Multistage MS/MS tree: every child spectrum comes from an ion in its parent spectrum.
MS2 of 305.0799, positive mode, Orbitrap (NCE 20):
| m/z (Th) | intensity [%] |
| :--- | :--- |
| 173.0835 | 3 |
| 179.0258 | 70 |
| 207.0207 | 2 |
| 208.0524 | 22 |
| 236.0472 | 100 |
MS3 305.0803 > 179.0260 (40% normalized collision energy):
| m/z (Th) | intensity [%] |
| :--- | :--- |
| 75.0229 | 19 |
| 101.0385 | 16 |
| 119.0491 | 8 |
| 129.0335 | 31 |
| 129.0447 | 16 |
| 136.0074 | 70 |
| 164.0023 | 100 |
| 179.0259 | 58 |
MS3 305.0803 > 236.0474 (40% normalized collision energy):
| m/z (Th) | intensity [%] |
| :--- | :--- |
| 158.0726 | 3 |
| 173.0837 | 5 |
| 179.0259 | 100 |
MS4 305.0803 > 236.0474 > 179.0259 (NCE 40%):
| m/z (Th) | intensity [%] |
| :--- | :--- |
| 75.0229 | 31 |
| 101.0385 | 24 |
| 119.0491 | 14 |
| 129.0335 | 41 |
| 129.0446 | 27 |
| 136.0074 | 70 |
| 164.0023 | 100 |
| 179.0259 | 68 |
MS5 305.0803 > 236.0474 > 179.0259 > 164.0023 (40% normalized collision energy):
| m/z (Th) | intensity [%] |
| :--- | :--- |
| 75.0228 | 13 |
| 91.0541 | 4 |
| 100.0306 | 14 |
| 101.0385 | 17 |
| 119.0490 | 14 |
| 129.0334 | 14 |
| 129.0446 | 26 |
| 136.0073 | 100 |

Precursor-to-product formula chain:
C14H14ClN4O2+ -(C4H6N4O)-> C10H8ClO+
C14H14ClN4O2+ -(C2H3N3)-> C12H11ClNO2+ -(C2H3NO)-> C10H8ClO+ -(CH3)-> C9H5ClO+
adduct	[M+H]+
formula	C14H13ClN4O2
smiles	c1cc(OC)c(Cl)cc1-c1ccc(CNn2cnnc2)o1
name	N-[[5-(3-chloro-4-methoxyphenyl)furan-2-yl]methyl]-1,2,4-triazol-4-amine
